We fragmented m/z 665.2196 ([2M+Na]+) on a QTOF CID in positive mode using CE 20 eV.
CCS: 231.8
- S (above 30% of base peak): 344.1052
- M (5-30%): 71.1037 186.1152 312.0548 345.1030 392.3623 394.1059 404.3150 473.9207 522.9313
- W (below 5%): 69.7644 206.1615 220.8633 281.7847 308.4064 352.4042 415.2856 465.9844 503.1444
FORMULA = C15H19N3O3S
SMILES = COCc1ccsc1C(=O)Nc1cnn(CC2CCCO2)c1
